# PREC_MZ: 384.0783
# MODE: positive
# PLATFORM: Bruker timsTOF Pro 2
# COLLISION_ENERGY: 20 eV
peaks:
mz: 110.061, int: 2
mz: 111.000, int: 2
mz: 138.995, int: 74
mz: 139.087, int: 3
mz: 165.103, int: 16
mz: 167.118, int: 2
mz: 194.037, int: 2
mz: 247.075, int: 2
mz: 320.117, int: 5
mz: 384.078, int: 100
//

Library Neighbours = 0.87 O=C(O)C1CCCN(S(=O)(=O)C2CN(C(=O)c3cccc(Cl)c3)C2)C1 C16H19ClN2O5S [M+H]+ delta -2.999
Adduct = [M+H]+
Formula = C16H18ClN3O4S
Fragments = 138.995 C7H4ClO+
Groups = amide, sulfonamide, benzene ring, aryl chloride
Smiles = CCc1cc(CNS(=O)(=O)C2CN(C(=O)c3cccc(Cl)c3)C2)on1
Name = 1-(3-chlorobenzoyl)-N-[(3-ethyl-1,2-oxazol-5-yl)methyl]azetidine-3-sulfonamide
